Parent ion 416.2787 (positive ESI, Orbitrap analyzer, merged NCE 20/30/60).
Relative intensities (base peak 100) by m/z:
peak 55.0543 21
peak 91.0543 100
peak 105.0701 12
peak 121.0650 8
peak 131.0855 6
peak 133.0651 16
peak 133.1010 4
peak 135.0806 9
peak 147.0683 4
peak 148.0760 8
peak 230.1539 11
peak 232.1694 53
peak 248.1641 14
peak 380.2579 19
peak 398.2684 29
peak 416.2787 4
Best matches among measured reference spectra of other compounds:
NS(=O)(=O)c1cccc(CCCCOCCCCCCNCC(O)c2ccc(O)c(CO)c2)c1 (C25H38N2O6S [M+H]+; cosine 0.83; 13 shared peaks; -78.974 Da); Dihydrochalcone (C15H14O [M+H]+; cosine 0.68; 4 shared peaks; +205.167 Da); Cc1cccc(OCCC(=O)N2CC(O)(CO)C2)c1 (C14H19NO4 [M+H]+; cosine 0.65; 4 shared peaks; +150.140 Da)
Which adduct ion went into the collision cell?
[M+H]+
Neutral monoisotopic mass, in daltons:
415.2723
Molecular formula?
C25H37NO4
Precursor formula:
C25H38NO4+
Which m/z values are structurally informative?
91.0543 = benzyl/tropylium
DBE:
8
Chemical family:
Benzyl alcohols
Q: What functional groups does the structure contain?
phenol; alcohol; secondary amine; benzene ring
Proposed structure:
C(NCCCCCCOCCCCc1ccccc1)C(O)c1ccc(O)c(CO)c1
What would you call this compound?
salmeterol
